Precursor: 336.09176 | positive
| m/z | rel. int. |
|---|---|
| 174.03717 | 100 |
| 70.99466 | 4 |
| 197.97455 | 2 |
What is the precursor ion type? [M+H]+. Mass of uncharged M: 335.0841. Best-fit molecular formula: C17H13N5OS. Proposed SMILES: c1ccc(-c2nc(COc3cccc(-n4cnnn4)c3)cs2)cc1. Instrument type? Orbitrap ID-X. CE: NCE 20%.
